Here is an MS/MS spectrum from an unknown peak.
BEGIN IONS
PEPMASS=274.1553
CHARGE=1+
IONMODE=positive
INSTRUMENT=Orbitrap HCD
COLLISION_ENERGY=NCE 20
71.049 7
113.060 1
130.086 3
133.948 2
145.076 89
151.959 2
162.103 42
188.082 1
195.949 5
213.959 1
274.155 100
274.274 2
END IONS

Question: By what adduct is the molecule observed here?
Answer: [M+H]+
Question: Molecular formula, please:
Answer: C15H19N3O2
Question: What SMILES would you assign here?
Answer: O=C(CC1CCCO1)NCCc1c[nH]c2ncccc12
